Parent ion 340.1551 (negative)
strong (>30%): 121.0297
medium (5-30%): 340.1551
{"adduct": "[M-H]-", "formula": "C20H23NO4", "smiles": "Cc1cc(C)c(OCC(=O)N2CCOc3cc(O)ccc3C2)c(C)c1", "name": "1-(8-hydroxy-2,3,4,5-tetrahydro-1,4-benzoxazepin-4-yl)-2-(2,4,6-trimethylphenoxy)ethan-1-one", "instrument": "Bruker timsTOF Pro 2", "collision_energy": "20 eV", "ccs": "186.0"}
